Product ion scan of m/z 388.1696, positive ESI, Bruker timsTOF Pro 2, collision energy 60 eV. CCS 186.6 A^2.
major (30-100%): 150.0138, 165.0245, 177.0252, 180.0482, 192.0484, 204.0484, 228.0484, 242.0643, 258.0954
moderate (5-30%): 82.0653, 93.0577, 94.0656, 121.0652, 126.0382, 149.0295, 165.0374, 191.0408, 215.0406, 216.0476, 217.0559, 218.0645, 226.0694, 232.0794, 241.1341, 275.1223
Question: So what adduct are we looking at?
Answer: [M+H]+
Question: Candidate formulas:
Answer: C20H25N3O3S (+1.7 ppm), C19H27ClFNO4 (+2.7 ppm), C17H24ClF2N5O (-3.7 ppm), C12H24ClF2N7O3 (+6.7 ppm); 94 CHNOPSFCl formulas within 10 ppm
Question: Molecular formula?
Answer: C20H25N3O3S
Question: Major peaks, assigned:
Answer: 242.0643 C14H12NOS+; 204.0484 C11H10NOS+; 192.0484 C10H10NOS+
Question: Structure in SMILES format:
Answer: COc1ccccc1-c1csc(C2CCN(C(=O)C(C)NC(C)=O)CC2)n1
